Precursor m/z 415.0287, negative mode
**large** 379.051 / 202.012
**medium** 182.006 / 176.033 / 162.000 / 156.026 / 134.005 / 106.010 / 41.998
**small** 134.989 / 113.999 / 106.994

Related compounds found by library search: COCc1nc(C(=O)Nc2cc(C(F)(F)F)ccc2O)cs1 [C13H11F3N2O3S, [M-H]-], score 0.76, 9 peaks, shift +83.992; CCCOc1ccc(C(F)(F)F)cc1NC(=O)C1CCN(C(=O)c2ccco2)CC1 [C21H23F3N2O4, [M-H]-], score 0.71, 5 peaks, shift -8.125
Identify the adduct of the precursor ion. [M+Cl]-
Possible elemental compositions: C11H9F5N8S (+0.5 ppm), C15H10F6N2O3 (-0.7 ppm), C13H15F3N4O2S2 (+1.2 ppm), C10H23Cl2N4O3PS (-3.3 ppm); 94 CHNOPSFCl formulas within 5 ppm
Empirical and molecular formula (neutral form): C15H10F6N2O3
Parent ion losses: ClH (hydrogen chloride) to 379.051
Signature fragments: 41.998 = cyanate
Functional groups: phenol, urea, benzene ring, trifluoromethyl
Assigned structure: O=C(Nc1cc(C(F)(F)F)ccc1O)Nc1cc(C(F)(F)F)ccc1O
Instrument: Orbitrap ID-X, MSn scans merged into one pseudo-MS2
CE: stepped or merged NCE 15/20/40/60
